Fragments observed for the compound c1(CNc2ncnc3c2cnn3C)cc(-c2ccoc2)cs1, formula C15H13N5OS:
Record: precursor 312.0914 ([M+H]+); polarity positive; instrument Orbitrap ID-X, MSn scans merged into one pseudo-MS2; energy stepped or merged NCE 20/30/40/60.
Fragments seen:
# mz	height	annotation
89.038	101
90.046	85
91.054	238
134.018	552	C8H6S+
135.026	468	C8H7S+
162.077	74	C7H8N5+
163.021	999	C9H7OS+
312.092	127	C15H14N5OS+
